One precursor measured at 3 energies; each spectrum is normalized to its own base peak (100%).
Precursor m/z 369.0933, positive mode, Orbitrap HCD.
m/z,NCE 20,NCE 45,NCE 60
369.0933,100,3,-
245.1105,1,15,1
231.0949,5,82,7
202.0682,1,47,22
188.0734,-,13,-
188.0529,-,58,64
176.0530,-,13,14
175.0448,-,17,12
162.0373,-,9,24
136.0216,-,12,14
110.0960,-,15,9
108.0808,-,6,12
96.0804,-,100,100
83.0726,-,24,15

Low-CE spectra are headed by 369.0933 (C16H21N2O4S2+); high-CE spectra are headed by 96.0804 (C6H10N+).
1. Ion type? [M+H]+
2. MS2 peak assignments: 245.1105 C14H17N2S+, 231.0949 C13H15N2S+, 202.0682 C12H12NS+, 188.0734 C8H14NO2S+, 188.0529 C11H10NS+, 176.0530 C10H10NS+, 175.0448 C10H9NS+, 162.0373 C9H8NS+
3. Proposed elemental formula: C16H20N2O4S2
4. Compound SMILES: O=C(O)CS(=O)(=O)CCN1CCC(c2nc3ccccc3s2)CC1
